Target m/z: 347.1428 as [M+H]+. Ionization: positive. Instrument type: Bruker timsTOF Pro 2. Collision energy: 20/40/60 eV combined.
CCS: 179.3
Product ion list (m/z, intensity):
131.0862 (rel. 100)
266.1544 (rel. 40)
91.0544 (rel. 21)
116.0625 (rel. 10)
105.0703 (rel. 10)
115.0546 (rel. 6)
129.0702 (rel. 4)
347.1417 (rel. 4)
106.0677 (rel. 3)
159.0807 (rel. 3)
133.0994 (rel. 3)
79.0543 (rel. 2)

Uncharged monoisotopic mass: 346.1351. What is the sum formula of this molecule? C18H22N2O3S. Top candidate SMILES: Cc1ccc(CC(C)C(=O)Nc2cccc(CS(N)(=O)=O)c2)cc1.
